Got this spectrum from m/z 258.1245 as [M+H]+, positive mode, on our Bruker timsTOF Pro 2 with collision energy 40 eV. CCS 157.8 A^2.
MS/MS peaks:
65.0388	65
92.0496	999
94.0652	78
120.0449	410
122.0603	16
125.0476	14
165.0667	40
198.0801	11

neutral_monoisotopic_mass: 257.1164. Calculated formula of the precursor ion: C14H16N3O2+. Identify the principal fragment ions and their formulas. 165.0667 C8H9N2O2+, 120.0449 C7H6NO+, 94.0652 C6H8N+, 92.0496 C6H6N+. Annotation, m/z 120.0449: C7H6NO+. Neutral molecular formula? C14H15N3O2. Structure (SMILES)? c1cc(C)nc(NC(=O)c2ccc(C)nc2)c1OC.
